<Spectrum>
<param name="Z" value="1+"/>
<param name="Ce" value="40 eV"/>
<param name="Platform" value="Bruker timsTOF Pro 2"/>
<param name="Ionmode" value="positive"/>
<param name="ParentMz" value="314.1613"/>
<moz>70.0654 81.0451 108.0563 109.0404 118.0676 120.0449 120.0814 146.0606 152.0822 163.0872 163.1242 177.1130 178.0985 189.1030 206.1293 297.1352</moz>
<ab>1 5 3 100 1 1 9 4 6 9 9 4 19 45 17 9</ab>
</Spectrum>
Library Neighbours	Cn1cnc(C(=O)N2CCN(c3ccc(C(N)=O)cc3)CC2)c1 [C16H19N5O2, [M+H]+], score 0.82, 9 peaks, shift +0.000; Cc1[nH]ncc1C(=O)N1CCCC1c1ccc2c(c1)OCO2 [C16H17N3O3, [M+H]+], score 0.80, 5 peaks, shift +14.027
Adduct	[M+H]+
Candidate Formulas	C16H19N5O2 (+0.5 ppm), C10H25Cl2N7 (-2.6 ppm), C14H18F3N5 (+8.3 ppm); 25 CHNOPSFCl formulas within 10 ppm
Formula	C16H19N5O2
Fragments	189.1030 C11H13N2O+; 178.0985 C9H12N3O+; 109.0404 C5H5N2O+
Smiles	Cc1nc(C(=O)N2CCN(c3ccc(C(N)=O)cc3)CC2)c[nH]1
Name	4-[4-(2-methyl-1H-imidazole-4-carbonyl)piperazin-1-yl]benzamide
